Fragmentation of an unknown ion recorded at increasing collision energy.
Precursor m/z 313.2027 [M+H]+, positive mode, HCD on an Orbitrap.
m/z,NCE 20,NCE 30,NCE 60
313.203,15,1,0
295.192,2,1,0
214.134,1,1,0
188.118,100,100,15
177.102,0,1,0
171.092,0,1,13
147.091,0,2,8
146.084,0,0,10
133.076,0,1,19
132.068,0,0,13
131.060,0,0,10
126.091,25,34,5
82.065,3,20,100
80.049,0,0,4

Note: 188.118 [C11H14N3+] is the top peak at low CE, replaced by 82.065 [C5H8N+] once the energy is high.
formula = C18H24N4O
smiles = Cc1cc(C)n(-c2ccccc2NC(=O)CCC2CCNC2)n1
